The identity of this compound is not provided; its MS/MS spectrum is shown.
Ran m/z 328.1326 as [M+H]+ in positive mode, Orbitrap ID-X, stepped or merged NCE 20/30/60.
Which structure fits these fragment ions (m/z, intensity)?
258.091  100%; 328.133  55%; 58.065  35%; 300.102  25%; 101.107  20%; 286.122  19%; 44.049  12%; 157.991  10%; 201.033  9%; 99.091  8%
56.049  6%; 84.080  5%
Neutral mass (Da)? 327.1253. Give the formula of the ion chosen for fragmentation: C14H22N3O4S+. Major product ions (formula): 300.102 C12H18N3O4S+; 286.122 C12H20N3O3S+; 258.091 C10H16N3O3S+; 101.107 C5H13N2+; 58.065 C3H8N+. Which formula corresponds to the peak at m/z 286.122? C12H20N3O3S+. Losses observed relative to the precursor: C2H4 (ethylene) to 300.102; C2H2O (ketene) to 286.122. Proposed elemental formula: C14H21N3O4S. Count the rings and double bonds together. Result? 6. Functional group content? amide; sulfonamide; pyridine. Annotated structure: C1CCN(S(=O)(=O)c2cnccc2OCC)CCN1C(C)=O.
